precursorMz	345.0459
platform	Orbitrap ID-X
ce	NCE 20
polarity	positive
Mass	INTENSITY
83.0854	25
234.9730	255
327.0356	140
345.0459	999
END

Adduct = [M+H]+
Neutral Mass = 344.0386
Formula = C13H17IN2O
Neutral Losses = H2O (water) to 327.0356
Groups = amide, pyridine
Smiles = Cc1nc(NC(=O)C2CCCCC2)ccc1I
